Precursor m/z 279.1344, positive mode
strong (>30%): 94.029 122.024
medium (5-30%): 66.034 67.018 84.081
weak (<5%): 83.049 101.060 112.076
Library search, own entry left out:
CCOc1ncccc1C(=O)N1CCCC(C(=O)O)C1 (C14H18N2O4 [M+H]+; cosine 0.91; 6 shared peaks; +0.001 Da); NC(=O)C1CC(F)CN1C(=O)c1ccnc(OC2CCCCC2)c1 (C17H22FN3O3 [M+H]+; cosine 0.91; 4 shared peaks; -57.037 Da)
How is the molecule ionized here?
[M+H]+
Formula:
C14H18N2O4
Write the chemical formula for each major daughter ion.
122.024 C6H4NO2+; 94.029 C5H4NO+; 84.081 C5H10N+
Elucidated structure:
CCOC(=O)C1CCCN(C(=O)c2cccnc2O)C1
Which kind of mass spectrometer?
Bruker timsTOF Pro 2
CE:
60 eV
Collision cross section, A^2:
161.1
